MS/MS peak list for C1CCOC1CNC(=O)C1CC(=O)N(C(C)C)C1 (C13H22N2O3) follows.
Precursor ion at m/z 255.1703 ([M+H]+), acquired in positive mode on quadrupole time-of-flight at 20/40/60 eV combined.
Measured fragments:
>30%:
72.0814 [C4H10N+]; 184.0972 [C9H14NO3+]; 255.1708 [C13H23N2O3+]
5-30%:
84.0450 [C4H6NO+]; 85.0653 [C5H9O+]; 100.0398 [C4H6NO2+]; 102.0919 [C5H12NO+]; 112.0396 [C5H6NO2+]; 166.0866 [C9H12NO2+]; 213.1239 [C10H17N2O3+]
<5%:
67.0547 [C5H7+]; 129.0663 [C5H9N2O2+]
CCS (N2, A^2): 163.9
